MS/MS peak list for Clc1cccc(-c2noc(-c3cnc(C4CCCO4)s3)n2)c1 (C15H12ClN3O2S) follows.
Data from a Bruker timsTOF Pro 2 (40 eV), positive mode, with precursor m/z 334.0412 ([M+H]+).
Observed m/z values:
(80.050,10); (110.007,10) <C5H4NS+>; (111.000,15); (124.022,24) <C6H6NS+>; (126.002,12) <C5H4NOS+>; (136.022,78) <C7H6NS+>; (137.030,100) <C7H7NS+>; (138.004,19); (152.017,17) <C7H6NOS+>; (163.033,15); (179.002,48) <C8H4ClN2O+>; (193.983,29); (236.989,14); (261.025,10); (264.000,13) <C11H7ClN3OS+>; (271.009,18); (273.025,26); (304.031,22) <C14H11ClN3OS+>; (314.015,15); (316.031,32) <C15H11ClN3OS+>.
CCS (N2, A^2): 182.0
